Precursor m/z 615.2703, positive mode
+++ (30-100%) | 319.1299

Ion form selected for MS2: [2M+Na]+. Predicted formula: C14H21ClN4O. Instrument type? Bruker timsTOF Pro 2. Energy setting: 20 eV. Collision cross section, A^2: 246.7.
